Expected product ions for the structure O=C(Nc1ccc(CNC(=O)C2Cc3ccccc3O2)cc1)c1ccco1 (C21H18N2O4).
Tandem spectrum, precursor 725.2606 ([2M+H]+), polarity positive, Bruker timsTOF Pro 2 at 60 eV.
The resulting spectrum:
107.049	39
200.070	100
